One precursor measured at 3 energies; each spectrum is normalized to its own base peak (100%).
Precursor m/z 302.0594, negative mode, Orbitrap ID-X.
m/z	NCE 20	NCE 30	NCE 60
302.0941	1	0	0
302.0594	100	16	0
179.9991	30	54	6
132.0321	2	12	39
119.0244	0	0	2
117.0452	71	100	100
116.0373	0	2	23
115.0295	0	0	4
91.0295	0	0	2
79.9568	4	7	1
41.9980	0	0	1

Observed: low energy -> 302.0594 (C14H12N3O3S-) base peak; high energy -> 117.0452 (C7H5N2-) base peak.
Q: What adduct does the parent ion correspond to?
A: [M-H]-
Q: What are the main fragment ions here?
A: 179.9991 C7H4N2O2S-; 117.0452 C7H5N2-; 116.0373 C7H4N2-
Q: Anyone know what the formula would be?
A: C14H13N3O3S
Q: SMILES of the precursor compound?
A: COc1ccccc1NS(=O)(=O)c1c[nH]c2ncccc12
